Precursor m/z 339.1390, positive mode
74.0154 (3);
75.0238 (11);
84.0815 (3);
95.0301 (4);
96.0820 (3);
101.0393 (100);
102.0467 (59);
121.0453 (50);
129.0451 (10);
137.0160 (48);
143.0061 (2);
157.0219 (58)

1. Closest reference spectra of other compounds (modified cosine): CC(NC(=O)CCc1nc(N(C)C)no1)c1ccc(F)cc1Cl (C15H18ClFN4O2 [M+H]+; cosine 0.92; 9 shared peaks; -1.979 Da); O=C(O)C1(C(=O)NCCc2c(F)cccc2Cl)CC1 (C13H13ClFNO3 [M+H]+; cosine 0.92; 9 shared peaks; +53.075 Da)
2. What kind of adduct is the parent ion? [M+H]+
3. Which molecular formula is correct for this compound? C16H20ClFN4O
4. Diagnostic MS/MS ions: 84.0815 = tetrahydropyridinium (piperidine type)
5. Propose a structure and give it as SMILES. OCc1cn(C2CCCN(CCc3c(F)cccc3Cl)C2)nn1
6. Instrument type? Bruker timsTOF Pro 2
7. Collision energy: 60 eV
8. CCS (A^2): 173.5
